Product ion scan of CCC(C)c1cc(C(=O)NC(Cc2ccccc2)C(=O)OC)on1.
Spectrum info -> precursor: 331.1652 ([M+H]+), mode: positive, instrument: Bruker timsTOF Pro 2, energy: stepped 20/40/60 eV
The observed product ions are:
271.1450 999 C16H19N2O2+
120.0813 267 C8H10N+
68.0131 159 C3H2NO+
152.0712 114 C8H10NO2+
215.0824 113 C12H11N2O2+
103.0546 95 C8H7+
187.0871 36 C11H11N2O+
128.0500 35 C9H6N+
91.0543 31 C7H7+
124.0761 31 C7H10NO+
119.0730 27 C8H9N+
146.0610 26 C9H8NO+
77.0386 21 C6H5+
Collision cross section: 178.9
